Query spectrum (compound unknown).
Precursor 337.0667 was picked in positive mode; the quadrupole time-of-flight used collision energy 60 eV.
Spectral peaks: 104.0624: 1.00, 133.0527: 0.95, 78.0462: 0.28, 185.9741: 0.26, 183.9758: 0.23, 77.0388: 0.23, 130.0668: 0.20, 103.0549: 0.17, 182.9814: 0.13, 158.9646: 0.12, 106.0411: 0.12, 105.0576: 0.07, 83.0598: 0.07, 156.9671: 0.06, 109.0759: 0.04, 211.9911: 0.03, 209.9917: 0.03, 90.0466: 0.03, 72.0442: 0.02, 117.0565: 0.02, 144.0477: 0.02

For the [M+H]+ case the neutral comes to 337.0667 - 1.0073 = 336.0594 Da.
Elemental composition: C14H17BrN4O, +2.5 ppm, RDBE 8.
Sub-formulas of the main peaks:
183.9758 C7H7BrN+, loss of C7H11N3O
182.9814 C8H8Br+, loss of C6H10N4O
106.0411 C5H4N3+, loss of C9H14BrNO
78.0462 C6H6+, loss of C8H12BrN4O
77.0388 C6H5+, loss of C8H13BrN4O; phenyl
Fragment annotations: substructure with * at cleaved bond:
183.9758 *NC(*)c1ccc(Br)cc1
106.0411 *NCCn1cc(*)cn1
78.0462 *c1ccc(*)cc1
77.0388 *c1ccc(*)cc1
We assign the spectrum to 2-(4-bromophenyl)-2-{[2-(4-methyl-1H-pyrazol-1-yl)ethyl]amino}acetamide, formula C14H17BrN4O, SMILES Cc1cnn(CCNC(C(N)=O)c2ccc(Br)cc2)c1.
